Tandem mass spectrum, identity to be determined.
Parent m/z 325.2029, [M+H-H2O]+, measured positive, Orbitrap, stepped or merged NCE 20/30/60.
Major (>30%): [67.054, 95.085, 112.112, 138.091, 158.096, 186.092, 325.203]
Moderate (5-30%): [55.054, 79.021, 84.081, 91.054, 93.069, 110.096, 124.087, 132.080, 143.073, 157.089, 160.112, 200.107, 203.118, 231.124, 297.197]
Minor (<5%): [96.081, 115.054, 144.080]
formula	C19H26N4O2
rdbe	9
groups	amide, alcohol, benzene ring, pyrrolidine
smiles	Cc1ccc(-n2nnc(CC(=O)N3CCCC3C(C)(C)O)c2C)cc1
